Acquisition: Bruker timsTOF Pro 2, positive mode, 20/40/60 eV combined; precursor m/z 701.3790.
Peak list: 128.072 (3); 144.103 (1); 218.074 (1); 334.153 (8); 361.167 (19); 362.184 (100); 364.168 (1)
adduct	[2M+Na]+
neutral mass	339.1947
formula	C20H25N3O2
precursor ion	C40H50N6NaO4+
fragments	362.184 C20H25N3NaO2+, 334.153 C18H21N3NaO2+
smiles	CC(C)CC1(C(=O)Nc2cccc(Cn3cccnc3=O)c2)CCC1
